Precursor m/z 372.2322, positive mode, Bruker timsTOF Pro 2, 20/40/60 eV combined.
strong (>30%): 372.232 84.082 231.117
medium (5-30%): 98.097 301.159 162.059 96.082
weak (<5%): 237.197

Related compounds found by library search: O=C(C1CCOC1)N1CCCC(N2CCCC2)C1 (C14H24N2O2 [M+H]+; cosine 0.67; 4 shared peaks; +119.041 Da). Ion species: [M+H]+. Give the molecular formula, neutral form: C18H33N3O3S. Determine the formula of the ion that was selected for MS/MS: C18H34N3O3S+. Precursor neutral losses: C4H9N (pyrrolidine) to 301.159. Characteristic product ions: 84.082 = tetrahydropyridinium (piperidine type). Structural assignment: CC1CCCC(C)N1C(=O)CN1CCC(S(=O)(=O)N2CCCC2)CC1. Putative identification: 1-(2,6-dimethylpiperidin-1-yl)-2-[4-(pyrrolidine-1-sulfonyl)piperidin-1-yl]ethan-1-one.
